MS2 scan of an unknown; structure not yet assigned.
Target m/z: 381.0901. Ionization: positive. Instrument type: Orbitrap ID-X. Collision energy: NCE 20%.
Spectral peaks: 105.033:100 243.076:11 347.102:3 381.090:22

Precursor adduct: [M+H]+
Determine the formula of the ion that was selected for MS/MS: C20H17N2O4S+
Signature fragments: 105.033 = benzoyl
Which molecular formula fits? C20H16N2O4S
Substructures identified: ketone, thioether, benzene ring
Structure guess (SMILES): O=C(CSc1nccn(-c2ccc3c(c2)OCCO3)c1=O)c1ccccc1
